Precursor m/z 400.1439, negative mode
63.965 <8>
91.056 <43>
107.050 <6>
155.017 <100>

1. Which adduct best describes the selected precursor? [M+HCOO]-
2. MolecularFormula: C17H25NO5S
3. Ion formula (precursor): C18H26NO7S-
4. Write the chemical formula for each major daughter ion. 155.017 C7H7O2S-; 107.050 C7H7O-; 91.056 C7H7-
5. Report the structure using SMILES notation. Cc1ccc(S(=O)(=O)CCC(=O)NCC2(CO)CCOCC2)cc1
6. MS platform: Bruker timsTOF Pro 2
7. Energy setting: 60 eV
8. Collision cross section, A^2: 189.7
